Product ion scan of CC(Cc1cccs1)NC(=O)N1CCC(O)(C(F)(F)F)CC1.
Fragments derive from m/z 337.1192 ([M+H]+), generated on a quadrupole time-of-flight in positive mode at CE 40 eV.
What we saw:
m/z,Height,label
74.0237,5,
77.0198,4,C3H3F2+
85.0447,3,
97.0107,29,C5H5S+
105.0510,6,C5H7F2+
115.0355,13,C6H5F2+
125.0210,5,C4H4F3O+
125.0423,25,C7H9S+
132.0622,15,C6H8F2N+
135.0420,14,C6H6F3+
152.0685,22,C6H9F3N+
153.0524,8,C6H8F3O+
170.0791,15,C6H11F3NO+
178.0483,4,C7H7F3NO+
196.0586,100,
213.0849,3,C7H12F3N2O2+
